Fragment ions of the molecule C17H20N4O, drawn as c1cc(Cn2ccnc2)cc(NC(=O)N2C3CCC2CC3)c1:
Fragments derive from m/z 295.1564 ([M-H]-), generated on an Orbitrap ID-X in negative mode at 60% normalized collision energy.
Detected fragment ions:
HIGH (30-100%): 41.998 [CNO-]	67.030 [C3H3N2-]	198.067 [C11H8N3O-]	92.050 [C6H6N-]
MID (5-30%): 118.030 [C7H4NO-]	197.060 [C11H7N3O-]	132.045 [C8H6NO-]	155.062 [C10H7N2-]
